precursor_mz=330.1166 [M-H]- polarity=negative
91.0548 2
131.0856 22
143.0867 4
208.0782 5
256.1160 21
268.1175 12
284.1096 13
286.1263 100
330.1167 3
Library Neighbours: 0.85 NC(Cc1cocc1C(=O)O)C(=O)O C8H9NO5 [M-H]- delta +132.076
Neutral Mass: 331.1242
Formula: C18H21NO3S
Smiles: O=C(O)c1cc(CN2CCC(c3ccccc3)C(CO)C2)cs1
Instrument: Bruker timsTOF Pro 2
Collision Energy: 20 eV
Ccs: 202.6
